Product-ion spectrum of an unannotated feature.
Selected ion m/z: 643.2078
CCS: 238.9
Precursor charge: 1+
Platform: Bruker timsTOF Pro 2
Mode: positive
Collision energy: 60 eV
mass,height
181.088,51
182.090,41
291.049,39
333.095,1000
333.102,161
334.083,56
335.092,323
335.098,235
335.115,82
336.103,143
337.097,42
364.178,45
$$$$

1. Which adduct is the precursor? [2M+Na]+
2. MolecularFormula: C15H19ClN2O3
3. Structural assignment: CCCOc1ccc(Cl)cc1C(=O)NCC1CCC(=O)N1
